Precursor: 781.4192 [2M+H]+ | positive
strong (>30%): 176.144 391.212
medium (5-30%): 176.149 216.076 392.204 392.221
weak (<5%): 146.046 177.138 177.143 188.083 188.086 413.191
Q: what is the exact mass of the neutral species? 390.2056. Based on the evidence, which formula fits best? C23H26N4O2. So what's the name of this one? N-[1-(3,3-dimethyl-4-phenylpyrrolidin-1-yl)-1-oxopropan-2-yl]-2H-indazole-3-carboxamide. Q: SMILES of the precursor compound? c1cccc(C2CN(C(=O)C(C)NC(=O)c3[nH]nc4ccccc34)CC2(C)C)c1. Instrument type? Bruker timsTOF Pro 2. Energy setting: 40 eV. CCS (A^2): 286.9.
